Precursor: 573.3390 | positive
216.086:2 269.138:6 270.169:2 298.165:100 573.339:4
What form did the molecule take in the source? [2M+Na]+. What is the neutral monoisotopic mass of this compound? 275.1746. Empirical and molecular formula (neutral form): C14H21N5O. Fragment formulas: 298.165 C14H21N5NaO+, 269.138 C13H18N4NaO+. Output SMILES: C1CNCc2cc(NC(=O)C3NCC34CCCC4)nn21. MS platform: Bruker timsTOF Pro 2. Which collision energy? 20/40/60 eV combined. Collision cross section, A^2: 241.9.
